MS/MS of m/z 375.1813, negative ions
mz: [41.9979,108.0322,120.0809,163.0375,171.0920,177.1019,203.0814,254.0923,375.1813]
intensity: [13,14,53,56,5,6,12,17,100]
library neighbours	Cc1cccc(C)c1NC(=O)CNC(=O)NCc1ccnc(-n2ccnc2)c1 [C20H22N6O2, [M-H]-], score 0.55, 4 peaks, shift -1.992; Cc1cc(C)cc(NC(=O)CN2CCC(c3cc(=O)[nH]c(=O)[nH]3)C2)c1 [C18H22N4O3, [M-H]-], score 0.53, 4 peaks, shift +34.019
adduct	[M-H]-
neutral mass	376.1899
formula	C22H24N4O2
fragments	254.0923 C14H12N3O2-, 163.0375 C7H5N3O2-, 120.0809 C8H10N-
rdbe	13
smiles	Cc1cccc(C)c1NC(=O)CNC(=O)c1cnn(Cc2ccccc2)c1C
instrument	Orbitrap ID-X
collision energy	merged NCE 20/45/60
